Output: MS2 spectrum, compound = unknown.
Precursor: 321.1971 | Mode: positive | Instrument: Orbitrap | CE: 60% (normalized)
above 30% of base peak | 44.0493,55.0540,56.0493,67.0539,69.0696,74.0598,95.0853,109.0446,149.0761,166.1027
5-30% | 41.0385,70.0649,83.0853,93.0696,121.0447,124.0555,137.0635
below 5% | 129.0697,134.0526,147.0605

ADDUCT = [M+H]+
FORMULA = C18H25FN2O2
SMILES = CC1(C)CC(NC(=O)NCC2(c3ccc(F)cc3)CC2)CCO1
